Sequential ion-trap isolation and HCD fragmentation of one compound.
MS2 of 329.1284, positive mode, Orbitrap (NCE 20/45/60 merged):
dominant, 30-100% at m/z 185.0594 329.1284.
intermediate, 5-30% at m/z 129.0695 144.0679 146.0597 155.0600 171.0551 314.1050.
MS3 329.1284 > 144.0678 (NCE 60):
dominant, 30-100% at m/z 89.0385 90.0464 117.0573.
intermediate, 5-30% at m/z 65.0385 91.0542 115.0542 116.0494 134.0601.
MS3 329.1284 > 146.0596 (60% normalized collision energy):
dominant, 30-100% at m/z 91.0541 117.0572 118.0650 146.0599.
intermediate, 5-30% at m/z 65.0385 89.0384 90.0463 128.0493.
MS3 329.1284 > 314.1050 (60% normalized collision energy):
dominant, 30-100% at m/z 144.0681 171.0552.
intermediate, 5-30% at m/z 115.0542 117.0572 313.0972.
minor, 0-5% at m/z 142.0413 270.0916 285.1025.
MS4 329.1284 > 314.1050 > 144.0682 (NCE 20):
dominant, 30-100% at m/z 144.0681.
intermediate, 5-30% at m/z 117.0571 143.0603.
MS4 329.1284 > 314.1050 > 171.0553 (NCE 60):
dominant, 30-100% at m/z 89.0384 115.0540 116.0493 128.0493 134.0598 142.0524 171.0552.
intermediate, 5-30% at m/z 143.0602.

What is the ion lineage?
C21H17N2O2+ -(C12H9O2)-> C9H8N2+
C21H17N2O2+ -(CH3)-> C20H14N2O2+ -(C11H6O2)-> C9H8N2+
C21H17N2O2+ -(CH3)-> C20H14N2O2+ -(C10H7O)-> C10H7N2O+
Adduct	[M+H]+
Formula	C21H16N2O2
Smiles	COc1cc2ccccc2cc1C(=O)Nc1cccc2ncccc12
Name	3-methoxy-N-(5-quinolinyl)-2-naphthamide
